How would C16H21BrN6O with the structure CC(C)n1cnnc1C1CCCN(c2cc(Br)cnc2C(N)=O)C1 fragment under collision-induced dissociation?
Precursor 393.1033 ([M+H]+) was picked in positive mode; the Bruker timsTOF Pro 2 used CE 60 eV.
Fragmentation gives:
316.0192;0.15 C13H11BrN5+ / 278.0022;0.18 / 264.9966;0.73 C11H10BrN2O+ / 246.9887;0.60 C11H8BrN2+ / 236.0908;0.14
224.9852;0.17 / 212.9857;0.16 / 208.9707;0.39 C8H6BrN2+ / 184.9715;0.15 C6H6BrN2+ / 169.9600;0.13
168.0679;0.47 / 132.0685;0.14 C8H8N2+ / 131.0608;0.22 C8H7N2+ / 122.0709;0.85 C6H8N3+ / 120.0561;0.25 C6H6N3+
96.0555;1.00 C4H6N3+
CCS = 182.5
